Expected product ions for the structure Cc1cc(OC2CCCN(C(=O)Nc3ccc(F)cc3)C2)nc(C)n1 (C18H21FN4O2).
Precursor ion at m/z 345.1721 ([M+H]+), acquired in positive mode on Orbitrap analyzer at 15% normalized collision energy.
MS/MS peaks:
84.0806 201
125.0708 119
221.1087 999
345.1719 31
